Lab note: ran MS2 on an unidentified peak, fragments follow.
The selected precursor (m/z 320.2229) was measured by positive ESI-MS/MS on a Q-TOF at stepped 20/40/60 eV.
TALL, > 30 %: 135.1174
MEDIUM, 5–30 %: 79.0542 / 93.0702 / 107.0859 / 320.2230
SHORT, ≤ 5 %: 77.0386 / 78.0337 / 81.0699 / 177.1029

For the [M+H]+ case the neutral comes to 320.2229 - 1.0073 = 319.2156 Da.
The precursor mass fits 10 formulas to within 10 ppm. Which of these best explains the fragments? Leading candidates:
C12H29N7OS +0.6 ppm, 93%
C19H29NO3 +2.8 ppm, 97%
C17H31F2NS +3.4 ppm, 93%
C17H26FN5 -5.0 ppm, 100%
C13H30N5O2P +6.0 ppm, 93%
Both C19H29NO3 and C17H26FN5 account for the product ions equally. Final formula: C19H29NO3 (+2.8 ppm, RDBE 6).
Subformula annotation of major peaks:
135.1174 C10H15+, loss of C9H15NO3
107.0859 C8H11+, loss of C11H19NO3
93.0702 C7H9+, loss of C12H21NO3
79.0542 C6H7+, loss of C13H23NO3
Fragment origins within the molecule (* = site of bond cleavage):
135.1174 *C12CC3CC(CC(C3)C1)C2
This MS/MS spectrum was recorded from O=C(OCC)C1CCN(C(=O)C23CC4CC(CC(C4)C2)C3)CC1, which has the formula C19H29NO3.
